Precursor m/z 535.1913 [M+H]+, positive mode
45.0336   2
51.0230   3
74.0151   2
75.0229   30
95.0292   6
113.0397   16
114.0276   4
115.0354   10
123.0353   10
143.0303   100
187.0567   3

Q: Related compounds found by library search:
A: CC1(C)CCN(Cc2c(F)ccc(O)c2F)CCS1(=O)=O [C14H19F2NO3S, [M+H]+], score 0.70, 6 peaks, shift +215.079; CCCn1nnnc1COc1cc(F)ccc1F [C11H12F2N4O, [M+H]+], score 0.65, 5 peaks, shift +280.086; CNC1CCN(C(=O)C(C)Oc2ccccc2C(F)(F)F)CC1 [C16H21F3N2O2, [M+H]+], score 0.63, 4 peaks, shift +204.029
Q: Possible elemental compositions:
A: C22H27F5N6O2S (+0.7 ppm), C16H35ClF3N4O8P (+1.3 ppm), C27H24F2N6O4 (+2.5 ppm), C18H35F5N2O6S2 (-3.1 ppm); 259 CHNOPSFCl formulas within 5 ppm
Q: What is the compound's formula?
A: C27H24F2N6O4
Q: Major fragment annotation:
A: 143.0303 C7H5F2O+, 115.0354 C6H5F2+, 114.0276 C6H4F2+, 95.0292 C6H4F+
Q: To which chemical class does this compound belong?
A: Benzopyrazoles / Indazoles
Q: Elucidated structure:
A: COc1cnccc1Nc1nc(-c2nn(Cc3c(F)cc(OCCO)cc3F)c3ccccc23)ncc1OC
Q: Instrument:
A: Orbitrap ID-X, MSn scans merged into one pseudo-MS2
Q: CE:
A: stepped or merged NCE 20/40/45/60
